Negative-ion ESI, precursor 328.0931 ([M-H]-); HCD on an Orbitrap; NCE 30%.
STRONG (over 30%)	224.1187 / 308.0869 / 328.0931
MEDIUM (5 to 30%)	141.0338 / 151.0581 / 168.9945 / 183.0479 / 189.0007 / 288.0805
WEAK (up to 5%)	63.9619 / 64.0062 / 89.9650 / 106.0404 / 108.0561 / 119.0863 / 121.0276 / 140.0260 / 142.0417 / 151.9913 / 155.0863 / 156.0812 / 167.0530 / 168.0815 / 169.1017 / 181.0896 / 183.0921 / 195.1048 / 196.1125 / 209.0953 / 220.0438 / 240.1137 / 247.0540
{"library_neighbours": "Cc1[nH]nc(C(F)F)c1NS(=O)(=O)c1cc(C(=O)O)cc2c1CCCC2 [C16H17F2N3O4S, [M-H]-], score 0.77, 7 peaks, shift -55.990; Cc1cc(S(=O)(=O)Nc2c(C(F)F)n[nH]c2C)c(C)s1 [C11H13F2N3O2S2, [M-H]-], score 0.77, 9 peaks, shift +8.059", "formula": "C14H17F2N3O2S", "precursor_ion": "C14H16F2N3O2S-", "smiles": "Cc1cc(C)c(S(=O)(=O)Nc2c(C(F)F)n[nH]c2C)c(C)c1"}
